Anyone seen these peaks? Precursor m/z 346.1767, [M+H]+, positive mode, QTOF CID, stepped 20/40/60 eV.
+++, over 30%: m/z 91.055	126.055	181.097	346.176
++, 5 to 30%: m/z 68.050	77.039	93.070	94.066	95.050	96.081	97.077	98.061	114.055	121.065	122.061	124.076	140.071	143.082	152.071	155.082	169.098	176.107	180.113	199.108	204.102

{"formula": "C18H23N3O4", "smiles": "CNC(=O)C1CC(=O)N(C2CN(C(=O)COc3ccc(C)cc3)C2)C1"}
